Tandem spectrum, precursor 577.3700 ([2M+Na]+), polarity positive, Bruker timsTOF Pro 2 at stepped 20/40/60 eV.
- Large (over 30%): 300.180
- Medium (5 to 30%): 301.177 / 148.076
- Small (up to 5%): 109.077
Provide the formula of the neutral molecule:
C14H23N5O
Structure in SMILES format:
CCn1nc(C)c(CNC(=O)C2CC3CC(N)C3C2)n1
